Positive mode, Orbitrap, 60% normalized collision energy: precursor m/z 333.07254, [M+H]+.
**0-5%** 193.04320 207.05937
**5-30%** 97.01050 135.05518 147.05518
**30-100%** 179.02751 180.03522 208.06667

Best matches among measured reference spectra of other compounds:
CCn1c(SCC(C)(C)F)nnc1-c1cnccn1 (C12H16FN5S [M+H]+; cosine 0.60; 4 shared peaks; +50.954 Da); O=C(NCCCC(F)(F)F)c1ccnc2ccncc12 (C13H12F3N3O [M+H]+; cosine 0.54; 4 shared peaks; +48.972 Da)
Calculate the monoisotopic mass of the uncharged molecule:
332.0653
Formula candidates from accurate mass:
C16H16N2O2S2 (-0.2 ppm), C11H16F4N2OS2 (+3.8 ppm), C9H13FN8OS2 (+4.5 ppm); 48 CHNOPSFCl formulas within 5 ppm
Which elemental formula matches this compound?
C16H16N2O2S2
What's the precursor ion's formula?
C16H17N2O2S2+
Major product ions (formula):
208.06667 C10H12N2OS+, 180.03522 C8H8N2OS+, 179.02751 C8H7N2OS+, 147.05518 C8H7N2O+, 97.01050 C5H5S+
Which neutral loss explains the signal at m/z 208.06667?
C6H5OS
Structure, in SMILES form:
CCOc1ccc2c(c1)nc(SCC(=O)c1cccs1)n2C
